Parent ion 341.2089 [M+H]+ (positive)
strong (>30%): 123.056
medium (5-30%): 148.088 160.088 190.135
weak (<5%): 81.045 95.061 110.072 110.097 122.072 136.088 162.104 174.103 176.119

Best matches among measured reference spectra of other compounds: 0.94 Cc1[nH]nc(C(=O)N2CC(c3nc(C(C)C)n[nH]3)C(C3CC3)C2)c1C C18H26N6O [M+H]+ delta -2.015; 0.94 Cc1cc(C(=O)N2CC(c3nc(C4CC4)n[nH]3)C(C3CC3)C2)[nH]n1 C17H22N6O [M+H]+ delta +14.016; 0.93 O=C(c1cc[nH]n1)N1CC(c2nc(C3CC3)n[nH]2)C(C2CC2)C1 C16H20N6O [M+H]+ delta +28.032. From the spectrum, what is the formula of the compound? C18H24N6O. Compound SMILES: Cc1[nH]nc(C(=O)N2CC(c3nc(C4CC4)n[nH]3)C(C3CC3)C2)c1C. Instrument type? Bruker timsTOF Pro 2. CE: 60 eV. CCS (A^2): 184.1.
